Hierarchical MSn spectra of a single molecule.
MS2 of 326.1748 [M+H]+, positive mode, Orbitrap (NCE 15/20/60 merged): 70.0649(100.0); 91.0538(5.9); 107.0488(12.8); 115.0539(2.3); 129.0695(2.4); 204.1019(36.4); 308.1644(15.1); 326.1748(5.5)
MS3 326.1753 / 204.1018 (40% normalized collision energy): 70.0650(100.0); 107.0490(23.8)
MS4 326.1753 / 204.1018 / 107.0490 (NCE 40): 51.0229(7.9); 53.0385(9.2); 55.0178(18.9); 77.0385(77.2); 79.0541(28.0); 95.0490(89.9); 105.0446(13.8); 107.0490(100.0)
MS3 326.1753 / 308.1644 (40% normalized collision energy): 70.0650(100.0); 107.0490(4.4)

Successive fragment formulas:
C20H24NO3+, minus C8H10O gives C12H14NO2+, minus C5H7NO gives C7H7O+
C20H24NO3+, minus H2O gives C20H22NO2+
Which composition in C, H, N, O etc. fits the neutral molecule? C20H23NO3
Structure, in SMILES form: O=C(Cc1ccc(O)cc1)N1CCCC1CC(O)c1ccccc1
